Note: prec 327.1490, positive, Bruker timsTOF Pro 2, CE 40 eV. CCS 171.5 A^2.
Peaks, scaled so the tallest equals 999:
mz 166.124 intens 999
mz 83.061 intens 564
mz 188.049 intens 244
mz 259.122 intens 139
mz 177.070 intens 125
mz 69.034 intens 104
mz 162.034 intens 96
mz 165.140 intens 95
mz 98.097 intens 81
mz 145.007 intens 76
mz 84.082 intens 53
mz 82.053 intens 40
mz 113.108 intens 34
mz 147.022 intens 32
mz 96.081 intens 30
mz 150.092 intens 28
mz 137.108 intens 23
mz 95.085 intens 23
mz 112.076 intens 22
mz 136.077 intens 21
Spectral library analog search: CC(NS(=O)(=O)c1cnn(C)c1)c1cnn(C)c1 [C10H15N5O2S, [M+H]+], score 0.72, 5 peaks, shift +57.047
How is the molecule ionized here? [M+H]+
Monoisotopic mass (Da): 326.1413
Candidate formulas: C14H22N4O3S (+1.4 ppm), C16H23ClF4 (-2.2 ppm), C17H18F4N2 (+3.4 ppm), C11H20F6N2O2 (-3.6 ppm); 44 CHNOPSFCl formulas within 10 ppm
Formula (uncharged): C14H22N4O3S
Can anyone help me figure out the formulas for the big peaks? 259.122 C10H19N4O2S+; 188.049 C6H10N3O2S+; 166.124 C10H16NO+; 165.140 C10H17N2+; 145.007 C4H5N2O2S+; 98.097 C6H12N+; 83.061 C4H7N2+; 69.034 C4H5O+
Groups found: amide, sulfonamide, piperazine, imidazole
Proposed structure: C1CN(C(=O)C2CC2)CC(C)(C)N1S(=O)(=O)c1cn(C)cn1
Common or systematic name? 4-cyclopropanecarbonyl-2,2-dimethyl-1-[(1-methyl-1H-imidazol-4-yl)sulfonyl]piperazine
